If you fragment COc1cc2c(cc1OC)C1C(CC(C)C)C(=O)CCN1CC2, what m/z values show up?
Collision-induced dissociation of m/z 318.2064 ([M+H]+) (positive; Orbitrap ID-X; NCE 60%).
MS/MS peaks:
strong (>30%): 160.0890 [C11H12O+] 165.0918 [C10H13O2+] 177.0916 [C11H13O2+] 190.0868 [C11H12NO2+] 191.1075 [C12H15O2+] 206.1184 [C12H16NO2+]
medium (5-30%): 189.0919 [C12H13O2+] 192.1028 [C11H14NO2+]
